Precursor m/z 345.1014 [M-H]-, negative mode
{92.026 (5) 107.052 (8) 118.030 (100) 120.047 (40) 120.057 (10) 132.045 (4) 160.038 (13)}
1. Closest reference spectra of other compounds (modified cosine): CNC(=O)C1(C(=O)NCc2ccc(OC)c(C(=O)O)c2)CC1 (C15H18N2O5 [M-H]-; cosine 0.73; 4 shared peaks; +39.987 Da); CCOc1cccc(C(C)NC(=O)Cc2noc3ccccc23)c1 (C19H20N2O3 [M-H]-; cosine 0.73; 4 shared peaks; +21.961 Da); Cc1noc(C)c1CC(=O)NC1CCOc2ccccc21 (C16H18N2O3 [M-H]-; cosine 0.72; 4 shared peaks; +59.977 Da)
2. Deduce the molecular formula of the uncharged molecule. C18H19ClN2O3
3. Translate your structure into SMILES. COc1ccc(CNC(=O)CNC(=O)c2ccc(C)cc2Cl)cc1
4. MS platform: Bruker timsTOF Pro 2
5. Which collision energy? 60 eV
6. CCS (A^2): 187.7
